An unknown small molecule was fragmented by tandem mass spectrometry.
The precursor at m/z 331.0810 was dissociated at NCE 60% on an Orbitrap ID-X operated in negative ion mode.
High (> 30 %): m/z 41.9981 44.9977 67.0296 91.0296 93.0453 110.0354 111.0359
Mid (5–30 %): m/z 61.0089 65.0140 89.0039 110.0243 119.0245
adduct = [M+HCOO]-
precursor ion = C10H12FN6O6-
formula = C9H11FN6O4
groups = alcohol; pyrimidine
smiles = [N-]=[N+]=NC1(CO)OC(n2ccc(N)nc2=O)C(F)C1O
name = Azvudine
